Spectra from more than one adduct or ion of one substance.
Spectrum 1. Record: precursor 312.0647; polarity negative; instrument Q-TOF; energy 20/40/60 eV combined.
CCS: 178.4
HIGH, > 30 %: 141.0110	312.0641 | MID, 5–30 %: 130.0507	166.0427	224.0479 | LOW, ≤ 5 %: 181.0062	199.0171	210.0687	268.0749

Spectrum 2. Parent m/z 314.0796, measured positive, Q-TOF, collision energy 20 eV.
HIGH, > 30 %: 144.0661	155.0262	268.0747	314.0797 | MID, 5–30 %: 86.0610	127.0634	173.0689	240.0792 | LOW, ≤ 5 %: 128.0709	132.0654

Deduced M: 313.0720 from 312.0647 as [M-H]-; 313.0723 from 314.0796 as [M+H]+.
What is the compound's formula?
C14H16ClNO5
Annotate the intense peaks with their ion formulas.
from the [M+H]+ precursor, 268.0747 C13H15ClNO3+, 155.0262 C8H8ClO+, 144.0661 C6H10NO3+, 127.0634 C6H9NO2+, 86.0610 C4H8NO+
Give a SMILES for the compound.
Cc1cc(OCC(=O)N2CCOC(C(=O)O)C2)ccc1Cl
